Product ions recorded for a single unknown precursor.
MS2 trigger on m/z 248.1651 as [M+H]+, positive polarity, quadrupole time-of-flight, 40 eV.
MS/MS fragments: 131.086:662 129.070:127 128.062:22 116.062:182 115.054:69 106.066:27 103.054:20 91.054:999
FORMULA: C15H21NO2
SMILES: c1ccccc1C(C(=O)NC(CC)CO)C1CC1
